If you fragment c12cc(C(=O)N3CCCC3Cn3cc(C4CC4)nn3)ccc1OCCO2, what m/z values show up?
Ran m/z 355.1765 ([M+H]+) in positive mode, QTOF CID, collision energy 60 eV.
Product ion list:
Mass       Abundance
=====================
163.0402   100
135.0450   32
107.0134   19
246.1139   13
190.0871   6
149.0607   5
79.0552    3
